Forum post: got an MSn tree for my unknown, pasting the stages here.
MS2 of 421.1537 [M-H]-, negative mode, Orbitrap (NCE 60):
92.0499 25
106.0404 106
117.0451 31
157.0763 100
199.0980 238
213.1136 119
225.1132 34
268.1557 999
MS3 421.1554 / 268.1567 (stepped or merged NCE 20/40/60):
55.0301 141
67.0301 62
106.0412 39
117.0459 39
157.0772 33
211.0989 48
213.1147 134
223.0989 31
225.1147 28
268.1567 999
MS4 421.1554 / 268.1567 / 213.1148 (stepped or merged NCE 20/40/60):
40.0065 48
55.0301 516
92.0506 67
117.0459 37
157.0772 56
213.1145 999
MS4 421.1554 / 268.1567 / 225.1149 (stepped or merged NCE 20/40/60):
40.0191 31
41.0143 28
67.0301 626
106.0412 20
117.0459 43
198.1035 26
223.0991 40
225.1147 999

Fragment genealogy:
C22H22ClN6O-, minus C7H4ClNO gives C15H18N5-, minus C3H5N gives C12H13N4-
C22H22ClN6O-, minus C7H4ClNO gives C15H18N5-, minus C2H5N gives C13H13N4-
FORMULA	C22H23ClN6O
NAME	N-(4-CHLOROPHENYL)-4-[4-METHYL-6-(PHENYLAMINO)PYRIMIDIN-2-YL]PIPERAZINE-1-CARBOXAMIDE
SMILES	n1c(C)cc(Nc2ccccc2)nc1N1CCN(C(=O)Nc2ccc(Cl)cc2)CC1
